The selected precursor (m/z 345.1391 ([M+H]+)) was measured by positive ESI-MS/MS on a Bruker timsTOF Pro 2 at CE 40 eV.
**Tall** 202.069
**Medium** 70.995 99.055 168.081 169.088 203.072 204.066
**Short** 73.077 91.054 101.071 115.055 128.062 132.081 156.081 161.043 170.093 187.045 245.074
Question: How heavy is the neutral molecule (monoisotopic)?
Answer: 344.1307
Question: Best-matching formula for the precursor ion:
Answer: C17H21N4O2S+
Question: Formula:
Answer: C17H20N4O2S
Question: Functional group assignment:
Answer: lactam, urea, benzene ring, piperazine, thiazole
Question: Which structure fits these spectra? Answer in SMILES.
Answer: O=C1CN(C(=O)NCc2csc(CCc3ccccc3)n2)CCN1
